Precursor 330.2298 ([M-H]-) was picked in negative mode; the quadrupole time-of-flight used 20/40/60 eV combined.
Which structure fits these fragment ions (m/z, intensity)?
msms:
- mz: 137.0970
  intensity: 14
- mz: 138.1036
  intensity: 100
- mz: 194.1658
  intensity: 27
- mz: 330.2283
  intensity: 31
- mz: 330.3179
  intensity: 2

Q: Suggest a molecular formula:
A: C18H29N5O
Q: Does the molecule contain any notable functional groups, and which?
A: urea; pyrazole
Q: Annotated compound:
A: 1-(1,3-di-tert-butyl-1H-pyrazol-5-yl)-3-[(1-methyl-1H-pyrrol-3-yl)methyl]urea
Q: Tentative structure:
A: c1c(CNC(=O)Nc2cc(C(C)(C)C)nn2C(C)(C)C)ccn1C
